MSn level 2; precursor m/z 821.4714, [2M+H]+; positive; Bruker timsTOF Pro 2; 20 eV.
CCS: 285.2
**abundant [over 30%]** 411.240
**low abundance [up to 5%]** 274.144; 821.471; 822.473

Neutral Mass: 410.2318
Formula: C23H30N4O3
Smiles: C1CC(n2cccn2)CN1C(=O)c1ccc(OCC(=O)N2C(C)CCCC2C)cc1
